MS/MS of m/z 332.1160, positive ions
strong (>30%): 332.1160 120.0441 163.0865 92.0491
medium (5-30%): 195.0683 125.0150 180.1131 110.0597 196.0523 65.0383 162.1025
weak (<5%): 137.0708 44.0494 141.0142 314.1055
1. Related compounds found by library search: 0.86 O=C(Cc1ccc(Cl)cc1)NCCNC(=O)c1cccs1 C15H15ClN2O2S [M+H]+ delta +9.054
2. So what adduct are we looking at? [M+H]+
3. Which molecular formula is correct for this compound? C17H18ClN3O2
4. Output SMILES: Cc1ccc(C(=O)NCCNC(=O)Cc2ccc(Cl)cc2)cn1
5. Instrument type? Orbitrap ID-X
6. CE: merged NCE 20/30/60
